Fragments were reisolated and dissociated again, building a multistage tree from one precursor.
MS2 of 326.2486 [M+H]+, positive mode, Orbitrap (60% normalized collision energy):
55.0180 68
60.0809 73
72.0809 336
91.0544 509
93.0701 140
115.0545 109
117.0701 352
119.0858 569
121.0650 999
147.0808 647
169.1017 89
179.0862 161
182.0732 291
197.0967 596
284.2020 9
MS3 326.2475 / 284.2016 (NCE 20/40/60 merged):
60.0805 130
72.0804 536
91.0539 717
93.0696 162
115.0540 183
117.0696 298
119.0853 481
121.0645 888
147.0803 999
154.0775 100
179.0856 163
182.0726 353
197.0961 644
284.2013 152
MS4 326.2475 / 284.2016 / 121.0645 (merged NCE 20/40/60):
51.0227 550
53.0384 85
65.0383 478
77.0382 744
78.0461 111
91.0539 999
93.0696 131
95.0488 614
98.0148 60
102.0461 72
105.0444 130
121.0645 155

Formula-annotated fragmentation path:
C22H32NO+, minus C3H6 gives C19H26NO+, minus C11H17N gives C8H9O+
Q: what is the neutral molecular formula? C22H31NO
What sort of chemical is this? Benzene and substituted derivatives / Diphenylmethanes
Name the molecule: tolterodine
Connectivity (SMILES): Cc1ccc(O)c(C(CCN(C(C)C)C(C)C)c2ccccc2)c1
